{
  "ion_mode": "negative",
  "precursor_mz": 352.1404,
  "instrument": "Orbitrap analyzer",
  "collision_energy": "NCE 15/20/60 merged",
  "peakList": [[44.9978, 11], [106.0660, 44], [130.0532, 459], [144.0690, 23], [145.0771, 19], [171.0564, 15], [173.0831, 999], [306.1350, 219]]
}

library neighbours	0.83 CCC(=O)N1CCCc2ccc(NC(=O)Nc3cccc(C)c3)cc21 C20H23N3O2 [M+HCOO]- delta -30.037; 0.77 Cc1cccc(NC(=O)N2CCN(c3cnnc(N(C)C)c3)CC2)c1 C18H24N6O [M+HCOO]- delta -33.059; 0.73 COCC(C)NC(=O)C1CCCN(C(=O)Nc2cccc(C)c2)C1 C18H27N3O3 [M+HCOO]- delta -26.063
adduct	[M+HCOO]-
formula	C17H17N5O
fragments	306.1350 C17H16N5O-; 173.0831 C9H9N4-; 130.0532 C8H6N2-; 106.0660 C7H8N-
neutral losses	CH2O2 (formic acid from the adduct) to 306.1350
name	DDX3-IN-1
smiles	Cc1cn(-c2ccc(NC(=O)Nc3ccccc3C)cc2)nn1
